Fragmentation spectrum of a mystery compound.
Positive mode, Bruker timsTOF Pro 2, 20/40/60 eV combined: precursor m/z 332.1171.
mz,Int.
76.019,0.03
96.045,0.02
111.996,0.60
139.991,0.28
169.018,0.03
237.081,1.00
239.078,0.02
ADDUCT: [M+H]+
FORMULA: C17H18ClN3O2
SMILES: O=C(c1ccc(Cl)cn1)N1CCC(COc2ccccn2)CC1
